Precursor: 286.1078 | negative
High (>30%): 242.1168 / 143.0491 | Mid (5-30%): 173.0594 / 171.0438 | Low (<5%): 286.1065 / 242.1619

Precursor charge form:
[M-H]-
Provide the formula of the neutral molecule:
C16H17NO4
Resolved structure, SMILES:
CC(C)C(NC(=O)c1cc2ccccc2cc1O)C(=O)O
Instrument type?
Orbitrap ID-X
CE:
30% (normalized)
